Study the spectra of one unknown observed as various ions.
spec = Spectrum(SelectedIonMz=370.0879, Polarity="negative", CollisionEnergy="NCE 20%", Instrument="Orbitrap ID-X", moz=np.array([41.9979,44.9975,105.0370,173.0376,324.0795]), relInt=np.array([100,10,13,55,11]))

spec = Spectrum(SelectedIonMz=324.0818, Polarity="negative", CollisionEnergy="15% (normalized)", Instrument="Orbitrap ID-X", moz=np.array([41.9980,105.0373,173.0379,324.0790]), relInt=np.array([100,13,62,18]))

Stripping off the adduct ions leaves 325.0897 from 370.0879 as [M+HCOO]-; 325.0891 from 324.0818 as [M-H]-.
formula	C14H16FN3O3S
fragments	from the [M-H]- precursor, 105.0373 C4H9OS-; 41.9980 CNO-
smiles	CCOCCSc1nnc(CNC(=O)c2ccc(F)cc2)o1
